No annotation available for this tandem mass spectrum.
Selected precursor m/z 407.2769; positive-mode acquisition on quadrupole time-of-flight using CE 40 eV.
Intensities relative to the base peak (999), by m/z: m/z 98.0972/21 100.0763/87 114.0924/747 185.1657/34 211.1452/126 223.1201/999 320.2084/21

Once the [M+H]+ adduct is accounted for, M = 407.2769 - 1.0073 = 406.2696 Da.
Considering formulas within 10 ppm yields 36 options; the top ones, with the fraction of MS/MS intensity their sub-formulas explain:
C20H34N6O3 +0.9 ppm, 100%
C15H35ClN10O +3.1 ppm, 100%
C18H39N4O4P -3.1 ppm, 100%
C18H33F3N6O +7.0 ppm, 100%
Tie-break: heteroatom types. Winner C20H34N6O3 (+0.9 ppm, RDBE 7); runner-up C15H35ClN10O needs more element kinds.
Explaining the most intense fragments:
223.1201 C10H15N4O2+, loss of C10H20N2O
211.1452 C11H19N2O2+, loss of C9H16N4O
185.1657 C10H21N2O+, loss of C10H14N4O2
114.0924 C6H12NO+, loss of C14H23N5O2
100.0763 C5H10NO+, loss of C15H25N5O2; methylene-morpholinium
Output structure O=C(Nc1cnn(CCN2CCOCC2)c1)N1CCCC(CN2CCOCC2)C1, formula C20H34N6O3.
